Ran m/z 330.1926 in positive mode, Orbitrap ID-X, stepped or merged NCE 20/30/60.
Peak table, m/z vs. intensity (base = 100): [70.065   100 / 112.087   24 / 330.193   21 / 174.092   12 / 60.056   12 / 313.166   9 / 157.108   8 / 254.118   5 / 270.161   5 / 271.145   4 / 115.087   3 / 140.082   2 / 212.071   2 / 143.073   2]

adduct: [M+H]+
formula: C17H23N5O2
smiles: NC(CCCN=C(N)N)C(=O)Nc1cc(OC)c2ccccc2c1
name: H-Arg-4MbetaNA
